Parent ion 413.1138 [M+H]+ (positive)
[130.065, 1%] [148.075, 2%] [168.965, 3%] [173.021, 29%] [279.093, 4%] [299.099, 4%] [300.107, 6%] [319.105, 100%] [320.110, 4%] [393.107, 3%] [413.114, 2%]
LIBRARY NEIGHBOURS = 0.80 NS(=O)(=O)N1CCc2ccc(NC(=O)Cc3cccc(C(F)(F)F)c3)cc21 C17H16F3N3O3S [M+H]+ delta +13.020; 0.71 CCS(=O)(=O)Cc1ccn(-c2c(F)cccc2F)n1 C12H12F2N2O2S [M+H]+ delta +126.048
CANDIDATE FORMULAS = C19H19F3N2O3S (-0.8 ppm), C10H21F4N6O3PS (-1.1 ppm), C12H23Cl2N8O2P (+1.6 ppm), C16H17F5N2O5 (+1.8 ppm); 119 CHNOPSFCl formulas within 5 ppm
FORMULA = C19H19F3N2O3S
GROUPS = amide; aniline nitrogen; sulfonamide; benzene ring; trifluoromethyl
SMILES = CCS(=O)(=O)N1CCCc2cc(NC(=O)c3ccccc3C(F)(F)F)ccc21
NAME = N-[1-(ethanesulfonyl)-1,2,3,4-tetrahydroquinolin-6-yl]-2-(trifluoromethyl)benzamide
INSTRUMENT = Orbitrap ID-X
COLLISION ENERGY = 30% (normalized)
